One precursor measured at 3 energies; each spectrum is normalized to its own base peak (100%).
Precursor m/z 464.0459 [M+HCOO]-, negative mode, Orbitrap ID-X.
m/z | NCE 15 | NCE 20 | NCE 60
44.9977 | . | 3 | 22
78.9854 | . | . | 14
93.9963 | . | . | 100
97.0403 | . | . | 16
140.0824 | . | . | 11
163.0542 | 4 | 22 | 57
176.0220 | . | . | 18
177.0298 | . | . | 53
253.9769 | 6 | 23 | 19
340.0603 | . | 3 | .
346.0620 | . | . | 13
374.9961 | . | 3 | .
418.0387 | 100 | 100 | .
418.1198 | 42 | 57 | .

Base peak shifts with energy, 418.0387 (C16H18Cl2N3O4S-) first, then 93.9963 (CH4NO2S-) at the top of the ramp.
{"fragments": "418.0387 C16H18Cl2N3O4S-; 163.0542 C5H11N2O2S-; 140.0824 C6H10N3O-; 97.0403 C4H5N2O-; 93.9963 CH4NO2S-; 78.9854 CH3O2S-", "formula": "C16H19Cl2N3O4S", "smiles": "CS(=O)(=O)N1CCN(C(=O)CNC(=O)C=Cc2ccc(Cl)c(Cl)c2)CC1"}
